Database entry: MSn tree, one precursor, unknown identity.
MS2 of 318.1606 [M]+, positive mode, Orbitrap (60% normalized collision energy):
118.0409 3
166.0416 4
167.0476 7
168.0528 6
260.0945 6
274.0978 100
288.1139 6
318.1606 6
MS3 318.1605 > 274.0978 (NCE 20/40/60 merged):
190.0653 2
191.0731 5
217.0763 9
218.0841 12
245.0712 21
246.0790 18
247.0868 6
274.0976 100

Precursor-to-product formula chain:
C20H20N3O+ -(C3H8)-> C17H12N3O+
{"formula": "C20H20N3O+", "class": "Organoheterocyclic compounds > Benzoxazines > Phenoxazines", "smiles": "c1c(N)c2ccccc2c2nc3ccc(=[N+](CC)CC)cc-3oc12", "name": "nile blue(1+)"}
